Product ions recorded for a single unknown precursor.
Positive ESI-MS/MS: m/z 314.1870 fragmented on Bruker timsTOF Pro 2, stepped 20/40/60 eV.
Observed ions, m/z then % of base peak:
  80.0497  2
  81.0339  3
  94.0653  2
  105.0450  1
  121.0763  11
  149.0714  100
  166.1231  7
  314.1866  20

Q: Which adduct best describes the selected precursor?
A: [M+H]+
Q: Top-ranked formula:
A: C18H23N3O2
Q: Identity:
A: N-(2,6-dimethylpyridin-3-yl)-2-(furan-2-yl)azepane-1-carboxamide
Q: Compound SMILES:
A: Cc1ccc(NC(=O)N2CCCCCC2c2ccco2)c(C)n1
